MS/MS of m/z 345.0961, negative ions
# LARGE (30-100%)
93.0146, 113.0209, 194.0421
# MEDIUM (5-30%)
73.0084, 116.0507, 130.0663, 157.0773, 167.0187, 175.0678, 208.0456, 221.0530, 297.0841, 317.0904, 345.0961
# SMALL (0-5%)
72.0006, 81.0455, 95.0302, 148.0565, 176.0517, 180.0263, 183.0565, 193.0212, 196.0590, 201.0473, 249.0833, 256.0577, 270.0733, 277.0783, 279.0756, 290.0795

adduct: [M-H]-
formula: C17H13F3N4O
fragments: 175.0678 C10H8FN2-; 157.0773 C10H9N2-; 113.0209 C6H3F2-; 93.0146 C6H2F-; 73.0084 C6H-
smiles: c1ccc(F)c(Cn2nnc(NC(=O)c3cc(F)cc(F)c3)c2C)c1
name: 3,5-difluoro-N-{1-[(2-fluorophenyl)methyl]-5-methyl-1H-1,2,3-triazol-4-yl}benzamide
instrument: Bruker timsTOF Pro 2
collision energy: 20/40/60 eV combined
ccs: 181.6
